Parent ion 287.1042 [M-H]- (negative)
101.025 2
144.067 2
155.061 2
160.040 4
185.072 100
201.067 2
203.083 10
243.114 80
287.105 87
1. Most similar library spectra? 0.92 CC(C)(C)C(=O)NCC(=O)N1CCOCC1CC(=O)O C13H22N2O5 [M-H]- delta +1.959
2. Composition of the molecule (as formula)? C15H16N2O4
3. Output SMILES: O=C(O)CC1COCCN1C(=O)c1cccc2[nH]ccc12
4. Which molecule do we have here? 2-[4-(1H-indole-4-carbonyl)morpholin-3-yl]acetic acid
5. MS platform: Bruker timsTOF Pro 2
6. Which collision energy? 20 eV
7. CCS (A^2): 163.8
